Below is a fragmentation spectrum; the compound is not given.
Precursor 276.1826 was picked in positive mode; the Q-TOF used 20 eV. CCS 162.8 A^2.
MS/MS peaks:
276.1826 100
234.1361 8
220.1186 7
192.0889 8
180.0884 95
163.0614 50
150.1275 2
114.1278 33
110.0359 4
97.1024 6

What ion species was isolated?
[M+H]+
Which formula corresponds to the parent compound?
C14H21N5O
Translate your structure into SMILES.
CC(C)C(NC(=O)Nc1ccn(CCC#N)n1)C1CC1
